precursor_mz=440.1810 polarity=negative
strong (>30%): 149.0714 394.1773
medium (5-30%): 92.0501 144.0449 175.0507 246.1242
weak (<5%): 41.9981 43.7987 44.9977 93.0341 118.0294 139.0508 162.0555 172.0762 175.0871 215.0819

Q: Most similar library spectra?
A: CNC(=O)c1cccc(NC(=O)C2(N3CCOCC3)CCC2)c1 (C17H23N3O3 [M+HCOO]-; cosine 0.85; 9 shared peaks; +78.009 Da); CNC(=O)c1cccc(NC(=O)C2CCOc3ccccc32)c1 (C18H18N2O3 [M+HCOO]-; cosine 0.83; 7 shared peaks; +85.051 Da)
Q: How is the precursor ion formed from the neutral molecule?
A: [M+HCOO]-
Q: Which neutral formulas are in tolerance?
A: C15H30N3O7P (+1.7 ppm), C14H29N5O6S (-2.7 ppm), C12H23F2N9O4 (-3.3 ppm), C22H25N3O4 (-4.3 ppm); 41 CHNOPSFCl formulas within 5 ppm
Q: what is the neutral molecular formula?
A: C22H25N3O4
Q: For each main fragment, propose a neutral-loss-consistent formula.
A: 394.1773 C22H24N3O4-, 246.1242 C13H16N3O2-, 175.0507 C9H7N2O2-, 149.0714 C8H9N2O-, 144.0449 C9H6NO-, 118.0294 C7H4NO-, 92.0501 C6H6N-
Q: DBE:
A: 12
Q: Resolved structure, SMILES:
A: CCOc1ccccc1C(=O)N1CCCC1C(=O)Nc1cccc(C(=O)NC)c1
Q: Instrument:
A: Orbitrap ID-X
Q: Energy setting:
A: NCE 15/20/60 merged
